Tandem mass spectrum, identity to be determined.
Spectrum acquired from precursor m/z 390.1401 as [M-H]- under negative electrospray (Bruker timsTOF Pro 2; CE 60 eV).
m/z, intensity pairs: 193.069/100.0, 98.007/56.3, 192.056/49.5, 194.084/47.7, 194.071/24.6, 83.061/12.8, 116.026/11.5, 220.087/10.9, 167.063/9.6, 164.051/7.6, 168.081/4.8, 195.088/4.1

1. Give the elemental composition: C21H21N5OS
2. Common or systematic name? N-[(4-methyl-1,3-thiazol-2-yl)methyl]-6-phenyl-1-(propan-2-yl)-1H-pyrazolo[3,4-b]pyridine-4-carboxamide
3. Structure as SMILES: Cc1csc(CNC(=O)c2cc(-c3ccccc3)nc3c2cnn3C(C)C)n1
